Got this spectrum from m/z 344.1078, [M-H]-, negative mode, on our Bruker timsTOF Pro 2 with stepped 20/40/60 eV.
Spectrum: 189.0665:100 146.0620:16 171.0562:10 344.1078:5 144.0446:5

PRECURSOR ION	C17H18N3O3S-
FORMULA	C17H19N3O3S
RDBE	10
SMILES	CC(C(=O)NC1CCCc2[nH]c(=O)c(C(N)=O)cc21)c1cccs1
